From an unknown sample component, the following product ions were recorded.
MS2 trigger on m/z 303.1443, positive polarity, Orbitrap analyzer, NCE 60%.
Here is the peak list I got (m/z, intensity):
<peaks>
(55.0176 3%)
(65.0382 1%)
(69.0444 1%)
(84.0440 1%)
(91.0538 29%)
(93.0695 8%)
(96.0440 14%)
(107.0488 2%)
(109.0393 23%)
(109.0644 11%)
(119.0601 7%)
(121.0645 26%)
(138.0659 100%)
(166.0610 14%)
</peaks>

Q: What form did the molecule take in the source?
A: [M+H]+
Q: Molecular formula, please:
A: C15H18N4O3
Q: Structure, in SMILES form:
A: COc1ccccc1CNC(=O)Cn1c(N)nc(C)cc1=O
Q: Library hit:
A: 2-(2-AMINO-4-METHYL-6-OXO-1,6-DIHYDROPYRIMIDIN-1-YL)-N-[(2-METHOXYPHENYL)METHYL]ACETAMIDE
